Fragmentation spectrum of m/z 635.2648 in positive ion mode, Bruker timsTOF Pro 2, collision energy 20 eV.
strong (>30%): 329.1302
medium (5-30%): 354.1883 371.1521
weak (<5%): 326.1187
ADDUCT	[2M+Na]+
FORMULA	C16H19FN2O3
RDBE	8
